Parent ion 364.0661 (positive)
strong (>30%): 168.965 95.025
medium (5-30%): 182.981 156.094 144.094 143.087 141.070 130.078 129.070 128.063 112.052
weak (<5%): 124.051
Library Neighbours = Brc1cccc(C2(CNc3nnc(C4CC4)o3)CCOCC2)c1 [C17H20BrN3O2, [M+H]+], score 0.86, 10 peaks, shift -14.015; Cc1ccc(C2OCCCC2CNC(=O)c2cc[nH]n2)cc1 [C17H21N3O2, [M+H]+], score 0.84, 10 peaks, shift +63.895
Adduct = [M+H]+
Formula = C16H18BrN3O2
Smiles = C(=O)(NCC1(c2cccc(Br)c2)CCOCC1)c1cc[nH]n1
Name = N-{[4-(3-bromophenyl)oxan-4-yl]methyl}-1H-pyrazole-3-carboxamide
Instrument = Bruker timsTOF Pro 2
Collision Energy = 40 eV
Ccs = 177.2
